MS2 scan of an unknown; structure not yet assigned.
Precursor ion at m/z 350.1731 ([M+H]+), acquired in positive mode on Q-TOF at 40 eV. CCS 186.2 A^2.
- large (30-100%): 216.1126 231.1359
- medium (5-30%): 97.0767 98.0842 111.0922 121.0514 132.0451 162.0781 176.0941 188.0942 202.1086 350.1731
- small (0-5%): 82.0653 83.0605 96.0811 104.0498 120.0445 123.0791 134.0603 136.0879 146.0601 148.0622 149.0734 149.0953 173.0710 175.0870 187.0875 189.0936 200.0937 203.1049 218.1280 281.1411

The [M+H]+ assignment implies a neutral mass of 350.1731 - 1.0073 = 349.1658 Da.
Elemental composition C18H19N7O (+2.0 ppm, RDBE 13), picked from 50 formulas within 10 ppm.
Given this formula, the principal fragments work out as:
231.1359 C11H15N6+, loss of C7H5NO
216.1126 C12H14N3O+, loss of C6H6N4
132.0451 C8H6NO+, loss of C10H14N6
121.0514 C5H5N4+, loss of C13H15N3O
111.0922 C6H11N2+, loss of C12H9N5O
Assign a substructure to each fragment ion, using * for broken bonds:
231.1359 *CN1CCN(c2ccc3nncn3n2)C(C)C1
216.1126 *C1CN(Cc2nc3ccccc3o2)CCN1*
132.0451 *Cc1nc2ccccc2o1
121.0514 *c1ccc2nncn2n1
This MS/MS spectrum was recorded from CC1CN(Cc2nc3ccccc3o2)CCN1c1ccc2nncn2n1, which has the formula C18H19N7O.
Stereo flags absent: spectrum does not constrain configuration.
